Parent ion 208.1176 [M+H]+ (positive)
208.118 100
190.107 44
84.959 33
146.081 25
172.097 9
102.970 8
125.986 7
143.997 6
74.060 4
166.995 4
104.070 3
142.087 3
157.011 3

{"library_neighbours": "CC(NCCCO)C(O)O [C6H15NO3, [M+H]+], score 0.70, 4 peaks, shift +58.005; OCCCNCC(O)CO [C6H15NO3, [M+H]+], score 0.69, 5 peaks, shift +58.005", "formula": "C8H17NO5", "instrument": "Orbitrap ID-X", "collision_energy": "NCE 20"}
